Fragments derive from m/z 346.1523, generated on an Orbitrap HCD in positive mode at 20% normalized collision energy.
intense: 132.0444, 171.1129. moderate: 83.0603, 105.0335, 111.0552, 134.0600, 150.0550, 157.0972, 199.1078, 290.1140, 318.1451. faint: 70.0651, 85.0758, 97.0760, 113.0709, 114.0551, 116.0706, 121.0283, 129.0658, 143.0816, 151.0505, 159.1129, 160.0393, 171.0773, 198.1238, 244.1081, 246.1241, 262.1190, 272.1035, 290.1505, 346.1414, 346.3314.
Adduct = [M+H]+
Candidate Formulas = C9H16F5N9 (+0.4 ppm), C13H28FNO4S2 (+1.9 ppm), C14H16FN9O (-3.4 ppm), C16H19N5O4 (+3.8 ppm), C12H24FNO9 (+4.4 ppm); 26 CHNOPSFCl formulas within 5 ppm
Formula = C16H19N5O4
Smiles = CCOC(=O)N1CCN(C(=O)Cn2nnc3ccccc3c2=O)CC1
